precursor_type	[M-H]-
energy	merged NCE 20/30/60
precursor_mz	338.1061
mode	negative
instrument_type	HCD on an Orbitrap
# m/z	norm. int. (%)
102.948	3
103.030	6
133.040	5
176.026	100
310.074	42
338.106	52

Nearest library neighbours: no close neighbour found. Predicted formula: C19H18ClN3O. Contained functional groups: amide, benzene ring, pyridine, aryl chloride. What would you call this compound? 4-(4-CHLOROPHENYL)-1-ETHYL-N-[(PYRIDIN-3-YL)METHYL]-1H-PYRROLE-2-CARBOXAMIDE. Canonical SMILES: Clc1ccc(-c2cc(C(=O)NCc3cccnc3)n(CC)c2)cc1.
